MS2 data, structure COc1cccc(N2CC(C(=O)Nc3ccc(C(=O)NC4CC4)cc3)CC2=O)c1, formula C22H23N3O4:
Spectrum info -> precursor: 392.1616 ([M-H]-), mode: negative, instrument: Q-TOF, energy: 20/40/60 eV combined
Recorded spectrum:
# abundant
257.094 [C14H13N2O3-] / 392.162 [C22H22N3O4-]
# less abundant
92.051 [C6H6N-] / 175.088 [C10H11N2O-] / 186.093 / 229.099 [C13H13N2O2-]
# low abundance
145.054 [C9H7NO-] / 146.061 [C9H8NO-] / 160.076 [C10H10NO-] / 176.072 [C10H10NO2-] / 204.067 [C11H10NO3-] / 214.088 [C13H12NO2-]
CCS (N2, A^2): 211.9
